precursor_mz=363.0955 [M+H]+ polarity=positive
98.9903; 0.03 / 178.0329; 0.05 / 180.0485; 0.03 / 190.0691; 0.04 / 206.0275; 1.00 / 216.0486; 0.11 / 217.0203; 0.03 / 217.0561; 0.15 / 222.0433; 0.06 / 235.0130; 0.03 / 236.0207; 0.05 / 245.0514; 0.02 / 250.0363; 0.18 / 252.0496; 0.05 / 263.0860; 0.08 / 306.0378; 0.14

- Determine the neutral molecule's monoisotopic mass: 362.0871
- what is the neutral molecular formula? C16H18N4O2S2
- Determine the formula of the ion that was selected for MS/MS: C16H19N4O2S2+
- Main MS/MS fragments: 306.0378 C13H12N3O2S2+, 263.0860 C13H15N2O2S+, 216.0486 C12H10NOS+, 206.0275 C10H8NO2S+, 178.0329 C9H8NOS+
- Assign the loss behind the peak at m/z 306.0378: C3H7N
- Elucidated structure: C=CCNC(=O)c1c(NC(=O)c2snnc2C)sc2c1CCCC2
- Instrument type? Bruker timsTOF Pro 2
- CE: 40 eV
- Collision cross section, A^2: 188.3
